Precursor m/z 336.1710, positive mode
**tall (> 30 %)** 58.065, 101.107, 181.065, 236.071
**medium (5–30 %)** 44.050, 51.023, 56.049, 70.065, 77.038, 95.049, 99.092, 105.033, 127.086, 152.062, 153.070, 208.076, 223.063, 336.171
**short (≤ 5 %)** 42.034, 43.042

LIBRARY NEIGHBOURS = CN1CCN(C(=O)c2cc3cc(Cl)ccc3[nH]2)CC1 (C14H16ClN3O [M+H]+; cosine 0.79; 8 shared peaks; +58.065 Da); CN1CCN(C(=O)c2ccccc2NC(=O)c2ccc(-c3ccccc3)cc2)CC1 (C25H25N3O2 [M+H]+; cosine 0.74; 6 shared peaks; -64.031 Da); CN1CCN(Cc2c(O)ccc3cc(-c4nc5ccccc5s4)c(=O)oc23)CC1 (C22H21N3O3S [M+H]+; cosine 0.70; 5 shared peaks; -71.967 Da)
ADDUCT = [M+H]+
FORMULA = C20H21N3O2
PRECURSOR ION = C20H22N3O2+
SMILES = C1CN(C)CCN1C(=O)c1cc2cc(Oc3ccccc3)ccc2[nH]1
INSTRUMENT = Orbitrap ID-X, MSn scans merged into one pseudo-MS2
COLLISION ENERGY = merged NCE 20/30/40/60
